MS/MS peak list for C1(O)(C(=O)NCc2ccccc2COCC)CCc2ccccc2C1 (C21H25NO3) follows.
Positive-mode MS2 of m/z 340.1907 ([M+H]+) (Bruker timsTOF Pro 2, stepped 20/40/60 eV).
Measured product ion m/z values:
strong (>30%): 120.0817 [C8H10N+] 294.1492 [C19H20NO2+] 129.0705 [C10H9+]
medium (5-30%): 147.0813 [C10H11O+] 146.0609 [C9H8NO+] 93.0709 [C7H9+] 91.0552 [C7H7+] 128.0631 [C10H8+]
